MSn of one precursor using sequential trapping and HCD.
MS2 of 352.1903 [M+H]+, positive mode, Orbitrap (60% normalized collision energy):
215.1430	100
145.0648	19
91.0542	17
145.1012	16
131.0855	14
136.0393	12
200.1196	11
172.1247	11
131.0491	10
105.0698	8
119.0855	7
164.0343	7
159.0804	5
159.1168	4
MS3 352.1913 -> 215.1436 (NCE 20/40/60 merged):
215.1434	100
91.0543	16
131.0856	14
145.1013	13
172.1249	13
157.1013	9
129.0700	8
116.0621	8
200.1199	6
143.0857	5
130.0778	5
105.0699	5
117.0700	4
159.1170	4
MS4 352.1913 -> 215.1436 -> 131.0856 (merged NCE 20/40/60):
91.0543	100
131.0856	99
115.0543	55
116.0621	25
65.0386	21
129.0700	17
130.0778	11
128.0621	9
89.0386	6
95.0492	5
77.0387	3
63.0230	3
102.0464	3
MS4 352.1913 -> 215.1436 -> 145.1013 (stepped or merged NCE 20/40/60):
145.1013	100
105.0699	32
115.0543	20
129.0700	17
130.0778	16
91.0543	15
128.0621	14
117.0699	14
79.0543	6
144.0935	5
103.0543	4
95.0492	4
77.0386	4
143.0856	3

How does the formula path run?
C22H26NO3+ -(C7H7NO2)-> C15H19O+ -(C5H8O)-> C10H11+
C22H26NO3+ -(C7H7NO2)-> C15H19O+ -(C4H6O)-> C11H13+
1. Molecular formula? C22H25NO3
2. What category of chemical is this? Benzene and substituted derivatives / Anilides
3. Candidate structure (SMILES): c1cc(C(=O)O)ccc1NC(=O)c1ccc2c(c1)C(C)(C)CCC2(C)C
